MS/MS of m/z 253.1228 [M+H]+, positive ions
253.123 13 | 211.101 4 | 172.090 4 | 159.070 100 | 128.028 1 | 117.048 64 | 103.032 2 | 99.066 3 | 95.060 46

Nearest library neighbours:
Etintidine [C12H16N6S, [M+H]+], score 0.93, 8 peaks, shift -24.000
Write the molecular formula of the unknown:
C10H16N6S
Index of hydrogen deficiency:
6
Output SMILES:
CN=C(NC#N)NCCSCc1nc[nH]c1C
What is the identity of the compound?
cimetidine
Instrument:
Orbitrap ID-X
CE:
NCE 20
